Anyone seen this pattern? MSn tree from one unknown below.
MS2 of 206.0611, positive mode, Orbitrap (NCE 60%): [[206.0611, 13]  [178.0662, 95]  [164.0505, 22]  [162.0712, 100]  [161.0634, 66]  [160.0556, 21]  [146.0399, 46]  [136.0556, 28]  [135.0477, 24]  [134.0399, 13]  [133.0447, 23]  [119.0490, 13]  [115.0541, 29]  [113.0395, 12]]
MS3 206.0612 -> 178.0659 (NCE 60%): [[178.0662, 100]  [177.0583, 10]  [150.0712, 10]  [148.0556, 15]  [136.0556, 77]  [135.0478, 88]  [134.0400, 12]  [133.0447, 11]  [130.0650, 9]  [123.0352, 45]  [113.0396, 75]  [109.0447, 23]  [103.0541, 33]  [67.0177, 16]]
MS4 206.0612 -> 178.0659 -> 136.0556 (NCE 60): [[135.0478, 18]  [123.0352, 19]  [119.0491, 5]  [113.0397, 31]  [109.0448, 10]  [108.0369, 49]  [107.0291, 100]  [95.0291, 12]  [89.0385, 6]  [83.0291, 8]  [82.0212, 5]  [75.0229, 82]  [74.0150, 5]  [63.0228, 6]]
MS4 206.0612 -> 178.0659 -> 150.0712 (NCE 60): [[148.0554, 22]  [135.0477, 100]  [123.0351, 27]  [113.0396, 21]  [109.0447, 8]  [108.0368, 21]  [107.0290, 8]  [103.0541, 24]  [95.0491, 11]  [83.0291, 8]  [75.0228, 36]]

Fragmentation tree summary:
C11H9FNO2+ -(CO)-> C10H9FNO+ -(C2H2O)-> C8H7FN+
C11H9FNO2+ -(CO)-> C10H9FNO+ -(CO)-> C9H9FN+
Ion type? [M+H]+
From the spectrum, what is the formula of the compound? C11H8FNO2
Deduced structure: Cc1cc(C(=O)O)c2ccc(F)cc2n1
